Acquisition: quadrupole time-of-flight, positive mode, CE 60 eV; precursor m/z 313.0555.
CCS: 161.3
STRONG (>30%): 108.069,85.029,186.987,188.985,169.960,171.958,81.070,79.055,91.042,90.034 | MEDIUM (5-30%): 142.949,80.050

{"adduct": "[M+H]+", "formula": "C13H17BrN2O2", "smiles": "Cc1cc(NC(=O)CCC2CCCO2)ncc1Br", "name": "N-(5-bromo-4-methylpyridin-2-yl)-3-(oxolan-2-yl)propanamide"}
